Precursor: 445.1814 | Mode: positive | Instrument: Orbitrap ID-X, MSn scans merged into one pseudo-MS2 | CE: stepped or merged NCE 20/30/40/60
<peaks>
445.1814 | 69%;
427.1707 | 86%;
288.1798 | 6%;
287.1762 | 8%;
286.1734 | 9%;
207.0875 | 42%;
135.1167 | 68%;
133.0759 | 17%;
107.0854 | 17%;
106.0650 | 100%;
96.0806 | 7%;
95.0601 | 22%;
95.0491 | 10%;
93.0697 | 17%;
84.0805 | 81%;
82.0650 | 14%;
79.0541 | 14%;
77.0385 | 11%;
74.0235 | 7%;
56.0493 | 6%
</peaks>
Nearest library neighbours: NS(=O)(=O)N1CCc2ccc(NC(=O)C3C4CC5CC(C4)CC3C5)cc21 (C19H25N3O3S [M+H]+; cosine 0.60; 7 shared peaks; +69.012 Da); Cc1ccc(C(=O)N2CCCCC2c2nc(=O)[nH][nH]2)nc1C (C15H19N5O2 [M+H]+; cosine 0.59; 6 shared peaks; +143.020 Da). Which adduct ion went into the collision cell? [M+H]+. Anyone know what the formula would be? C25H30Cl2N2O. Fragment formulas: 427.1707 C25H29Cl2N2+, 135.1167 C10H15+, 107.0854 C8H11+, 93.0697 C7H9+, 84.0805 C5H10N+. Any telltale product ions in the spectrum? 84.0805 = tetrahydropyridinium (piperidine type); 77.0385 = phenyl. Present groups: alcohol; secondary amine; benzene ring; pyridine; piperidine; aryl chloride. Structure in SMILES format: OC(c1cc(C23CC4CC(CC(C4)C2)C3)nc2c(Cl)cc(Cl)cc12)C1CCCCN1.
